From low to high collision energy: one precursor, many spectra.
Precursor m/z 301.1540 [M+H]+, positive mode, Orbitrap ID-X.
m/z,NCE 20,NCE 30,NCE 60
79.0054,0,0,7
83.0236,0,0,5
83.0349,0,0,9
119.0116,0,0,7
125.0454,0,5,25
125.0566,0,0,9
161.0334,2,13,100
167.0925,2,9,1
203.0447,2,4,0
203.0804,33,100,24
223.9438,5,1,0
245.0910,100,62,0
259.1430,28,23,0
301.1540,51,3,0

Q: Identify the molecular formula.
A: C12H21ClN6O
Q: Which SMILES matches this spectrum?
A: CCCCN(NC(C)=O)c1nc(Cl)nc(NC(C)C)n1
